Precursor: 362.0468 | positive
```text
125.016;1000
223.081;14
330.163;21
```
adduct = [M+H]+
neutral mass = 361.0387
formula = C14H16ClNO6S
fragments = 125.016 C7H6Cl+
diagnostic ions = 125.016 = chlorobenzyl
rdbe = 7
smiles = COC(=O)c1ccc(S(=O)(=O)N2CCCC2(C)C(=O)O)cc1Cl
instrument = Bruker timsTOF Pro 2
collision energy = 40 eV
ccs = 189.0
